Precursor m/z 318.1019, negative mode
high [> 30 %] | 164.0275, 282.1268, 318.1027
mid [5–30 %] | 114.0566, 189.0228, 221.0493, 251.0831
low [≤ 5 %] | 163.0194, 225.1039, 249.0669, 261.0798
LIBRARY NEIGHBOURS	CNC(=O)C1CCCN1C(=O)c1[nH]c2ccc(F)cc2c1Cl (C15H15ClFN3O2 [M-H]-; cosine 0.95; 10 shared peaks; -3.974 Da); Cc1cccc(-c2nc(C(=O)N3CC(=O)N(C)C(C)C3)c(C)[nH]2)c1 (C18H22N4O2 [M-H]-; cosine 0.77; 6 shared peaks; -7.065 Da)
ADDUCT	[M-H]-
CANDIDATE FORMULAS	C16H18ClN3O2 (+1.3 ppm), C14H23ClNO3P (-3.9 ppm), C11H19Cl2N7 (+4.0 ppm), C7H19F2N7OS2 (+9.8 ppm); 55 CHNOPSFCl formulas within 10 ppm
FORMULA	C16H18ClN3O2
SMILES	CNC(=O)C1CCCN1C(=O)c1[nH]c2ccc(C)cc2c1Cl
INSTRUMENT	Bruker timsTOF Pro 2
COLLISION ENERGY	20/40/60 eV combined
CCS	175.0
